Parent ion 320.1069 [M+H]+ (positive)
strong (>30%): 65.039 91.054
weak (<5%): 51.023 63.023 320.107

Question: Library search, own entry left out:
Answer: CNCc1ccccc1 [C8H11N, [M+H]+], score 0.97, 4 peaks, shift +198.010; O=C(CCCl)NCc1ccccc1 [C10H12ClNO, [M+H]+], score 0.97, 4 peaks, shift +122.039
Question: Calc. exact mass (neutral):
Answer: 319.0991
Question: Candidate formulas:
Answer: C23H13NO (-0.3 ppm), C15H17N3O3S (+1.8 ppm), C13H19FNO5P (+3.6 ppm), C14H22ClNO3S (-4.0 ppm); 31 CHNOPSFCl formulas within 5 ppm
Question: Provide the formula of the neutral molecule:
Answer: C15H17N3O3S
Question: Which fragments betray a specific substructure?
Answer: 91.054 = benzyl/tropylium
Question: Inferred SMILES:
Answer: O=C(CN1C(=O)NC2(CCSC2)C1=O)NCc1ccccc1
Question: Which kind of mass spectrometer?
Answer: Orbitrap ID-X, MSn scans merged into one pseudo-MS2
Question: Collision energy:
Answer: NCE 20/30/40/60 merged
